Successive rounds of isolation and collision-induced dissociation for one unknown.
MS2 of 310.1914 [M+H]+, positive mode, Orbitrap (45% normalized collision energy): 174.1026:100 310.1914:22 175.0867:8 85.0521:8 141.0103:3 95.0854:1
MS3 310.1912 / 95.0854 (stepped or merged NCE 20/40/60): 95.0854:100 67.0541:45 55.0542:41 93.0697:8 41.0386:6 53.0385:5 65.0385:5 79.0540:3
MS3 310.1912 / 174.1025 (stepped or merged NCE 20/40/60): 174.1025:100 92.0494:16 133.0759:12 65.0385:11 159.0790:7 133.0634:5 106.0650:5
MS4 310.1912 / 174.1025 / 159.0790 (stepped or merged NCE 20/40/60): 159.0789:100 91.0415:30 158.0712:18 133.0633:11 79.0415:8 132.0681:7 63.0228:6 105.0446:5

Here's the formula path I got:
C19H24N3O+, minus C12H13N3O gives C7H11+
C19H24N3O+, minus C9H12O gives C10H12N3+, minus CH3 gives C9H9N3+
{"formula": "C19H23N3O", "smiles": "Cc1nc2ccc(NC(=O)CC3CC4CCC3C4)cc2nc1C"}
